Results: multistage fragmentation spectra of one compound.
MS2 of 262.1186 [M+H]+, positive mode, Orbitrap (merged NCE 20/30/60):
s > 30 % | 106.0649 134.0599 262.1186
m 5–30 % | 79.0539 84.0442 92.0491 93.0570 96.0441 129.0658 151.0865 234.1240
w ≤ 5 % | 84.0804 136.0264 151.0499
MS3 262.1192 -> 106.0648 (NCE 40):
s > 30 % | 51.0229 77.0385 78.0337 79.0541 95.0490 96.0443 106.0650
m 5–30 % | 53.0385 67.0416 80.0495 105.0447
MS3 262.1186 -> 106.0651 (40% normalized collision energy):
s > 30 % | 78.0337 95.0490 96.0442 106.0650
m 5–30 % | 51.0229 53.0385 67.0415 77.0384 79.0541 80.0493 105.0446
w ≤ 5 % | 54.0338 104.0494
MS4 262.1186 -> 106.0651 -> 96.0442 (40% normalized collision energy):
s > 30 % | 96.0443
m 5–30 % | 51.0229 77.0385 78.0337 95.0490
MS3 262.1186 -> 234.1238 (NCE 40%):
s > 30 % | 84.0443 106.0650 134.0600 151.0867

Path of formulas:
C13H16N3O3+ -(C6H8N2O3)-> C7H8N+
C13H16N3O3+ -(C6H8N2O3)-> C7H8N+
C13H16N3O3+ -(CO)-> C12H16N3O2+
- Anyone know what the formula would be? C13H15N3O3
- Identify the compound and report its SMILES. O=C1CCC(NC(=O)CCc2cccnc2)C(=O)N1
